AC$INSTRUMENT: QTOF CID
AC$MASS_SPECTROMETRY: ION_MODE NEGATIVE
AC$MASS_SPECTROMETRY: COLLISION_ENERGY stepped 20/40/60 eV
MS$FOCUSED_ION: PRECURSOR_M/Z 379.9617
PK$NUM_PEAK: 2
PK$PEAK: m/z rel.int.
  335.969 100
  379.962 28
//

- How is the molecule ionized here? [M-H]-
- Assigned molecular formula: C12H13BrFNO5S
- Exercise: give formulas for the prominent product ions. 335.969 C11H12BrFNO3S-
- Sum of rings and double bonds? 6
- Give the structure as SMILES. c1(S(=O)(=O)N2CCOC(C(=O)O)C2)cc(Br)c(F)cc1C
